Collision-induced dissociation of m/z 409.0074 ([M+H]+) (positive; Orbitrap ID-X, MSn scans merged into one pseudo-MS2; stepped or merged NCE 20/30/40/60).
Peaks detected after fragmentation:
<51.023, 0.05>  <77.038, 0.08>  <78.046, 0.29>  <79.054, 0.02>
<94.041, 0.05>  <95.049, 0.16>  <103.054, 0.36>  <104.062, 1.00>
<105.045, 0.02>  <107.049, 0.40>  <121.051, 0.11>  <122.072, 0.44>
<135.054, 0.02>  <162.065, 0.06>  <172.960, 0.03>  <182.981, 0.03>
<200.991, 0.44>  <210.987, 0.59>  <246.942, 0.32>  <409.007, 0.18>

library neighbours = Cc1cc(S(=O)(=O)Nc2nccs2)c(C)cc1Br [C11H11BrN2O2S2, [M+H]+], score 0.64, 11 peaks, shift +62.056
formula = C14H13BrN6O2S
precursor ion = C14H14BrN6O2S+
fragments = 246.942 C8H8BrO2S+; 162.065 C6H6N6+; 104.062 C8H8+; 103.054 C8H7+; 77.038 C6H5+
smiles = CCc1cc(S(=O)(=O)Nc2ncnn2-c2ncccn2)ccc1Br
